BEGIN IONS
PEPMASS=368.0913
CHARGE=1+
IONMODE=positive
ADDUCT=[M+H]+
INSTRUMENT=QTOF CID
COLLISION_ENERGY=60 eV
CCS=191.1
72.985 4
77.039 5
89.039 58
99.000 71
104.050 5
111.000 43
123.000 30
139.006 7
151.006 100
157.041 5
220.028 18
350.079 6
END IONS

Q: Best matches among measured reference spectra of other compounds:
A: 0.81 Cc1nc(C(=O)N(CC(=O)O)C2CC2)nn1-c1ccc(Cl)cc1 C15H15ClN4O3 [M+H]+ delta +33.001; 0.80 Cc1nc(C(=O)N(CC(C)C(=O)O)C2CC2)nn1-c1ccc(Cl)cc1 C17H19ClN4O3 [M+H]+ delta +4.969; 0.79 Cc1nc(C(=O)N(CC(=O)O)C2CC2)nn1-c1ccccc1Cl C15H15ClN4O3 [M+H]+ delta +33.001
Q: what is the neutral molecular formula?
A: C18H14ClN5O2
Q: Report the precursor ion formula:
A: C18H15ClN5O2+
Q: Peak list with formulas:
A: 350.079 C18H13ClN5O+, 220.028 C10H7ClN3O+, 157.041 C9H5N2O+, 111.000 C6H4Cl+, 89.039 C7H5+
Q: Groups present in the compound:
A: amide; lactam; benzene ring; aryl chloride
Q: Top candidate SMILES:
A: Cc1nc(C(=O)Nc2cccc3c2C(=O)NC3)nn1-c1ccc(Cl)cc1
Q: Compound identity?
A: 1-(4-chlorophenyl)-5-methyl-N-(3-oxo-2,3-dihydro-1H-isoindol-4-yl)-1H-1,2,4-triazole-3-carboxamide
